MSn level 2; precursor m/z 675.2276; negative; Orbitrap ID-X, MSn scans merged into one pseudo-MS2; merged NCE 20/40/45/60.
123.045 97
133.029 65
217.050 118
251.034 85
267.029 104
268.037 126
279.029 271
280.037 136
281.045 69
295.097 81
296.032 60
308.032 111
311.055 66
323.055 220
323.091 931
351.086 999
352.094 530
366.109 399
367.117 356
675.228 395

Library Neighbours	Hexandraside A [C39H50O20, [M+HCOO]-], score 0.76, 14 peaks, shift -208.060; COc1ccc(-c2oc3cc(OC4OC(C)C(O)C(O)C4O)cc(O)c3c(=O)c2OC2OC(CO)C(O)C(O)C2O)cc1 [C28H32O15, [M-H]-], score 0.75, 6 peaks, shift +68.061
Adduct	[M-H]-
Formula	C33H40O15
Fragments	367.117 C21H19O6-; 366.109 C21H18O6-; 352.094 C20H16O6-; 351.086 C20H15O6-; 323.091 C19H15O5-; 323.055 C18H11O6-; 280.037 C16H8O5-; 279.029 C16H7O5-
Class	Flavonoids / Flavonoid glycosides
Smiles	COc1ccc(-c2oc3c(CC=C(C)C)c(O)cc(O)c3c(=O)c2OC2OC(C)C(O)C(O)C2OC2OC(CO)C(O)C(O)C2O)cc1
Name	Sagittatoside A
Main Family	Berberidaceae
